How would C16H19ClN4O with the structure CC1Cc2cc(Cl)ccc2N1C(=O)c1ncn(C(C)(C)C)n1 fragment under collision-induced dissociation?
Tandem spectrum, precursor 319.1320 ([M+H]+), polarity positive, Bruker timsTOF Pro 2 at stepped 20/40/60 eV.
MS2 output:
96.0200 154
131.0740 24
152.0272 72
166.0432 30
167.0505 36
168.0588 61
190.0429 22
194.0380 55
245.0599 94
263.0710 999
319.1325 76
Collision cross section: 174.9
